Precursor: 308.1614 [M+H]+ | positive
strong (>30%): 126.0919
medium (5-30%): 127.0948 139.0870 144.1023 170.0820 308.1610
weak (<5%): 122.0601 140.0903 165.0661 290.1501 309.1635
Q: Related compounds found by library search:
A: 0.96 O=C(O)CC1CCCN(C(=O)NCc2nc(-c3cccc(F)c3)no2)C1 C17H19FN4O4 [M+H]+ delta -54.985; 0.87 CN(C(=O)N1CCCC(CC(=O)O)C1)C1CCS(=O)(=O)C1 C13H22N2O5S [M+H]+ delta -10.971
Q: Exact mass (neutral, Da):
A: 307.1532
Q: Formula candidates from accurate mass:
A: C15H21N3O4 (+3.0 ppm), C15H22ClN5 (-7.3 ppm), C10H19F2N7O2 (-8.8 ppm); 22 CHNOPSFCl formulas within 10 ppm
Q: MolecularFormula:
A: C15H21N3O4
Q: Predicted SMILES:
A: O=C(O)CC1CCCN(C(=O)NCc2cc(C3CC3)no2)C1
Q: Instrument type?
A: Bruker timsTOF Pro 2
Q: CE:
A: 20 eV
Q: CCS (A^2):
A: 171.2
